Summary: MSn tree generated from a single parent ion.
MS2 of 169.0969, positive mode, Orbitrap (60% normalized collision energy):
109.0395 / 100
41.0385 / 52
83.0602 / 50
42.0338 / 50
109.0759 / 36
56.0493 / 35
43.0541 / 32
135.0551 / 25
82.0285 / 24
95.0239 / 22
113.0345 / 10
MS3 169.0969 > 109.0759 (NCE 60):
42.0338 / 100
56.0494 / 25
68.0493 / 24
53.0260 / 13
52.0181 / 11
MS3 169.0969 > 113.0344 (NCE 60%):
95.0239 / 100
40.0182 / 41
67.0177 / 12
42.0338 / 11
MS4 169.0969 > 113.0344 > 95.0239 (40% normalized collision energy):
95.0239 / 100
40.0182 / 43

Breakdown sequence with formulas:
C8H13N2O2+ -(C2H4O2)-> C6H9N2+
C8H13N2O2+ -(C4H8)-> C4H5N2O2+ -(H2O)-> C4H3N2O+
How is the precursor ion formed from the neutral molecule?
[M+H]+
MolecularFormula:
C8H12N2O2
Translate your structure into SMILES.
CC(C)c1nn(C)cc1C(=O)O
Title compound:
1-methyl-3-(propan-2-yl)-1H-pyrazole-4-carboxylic acid
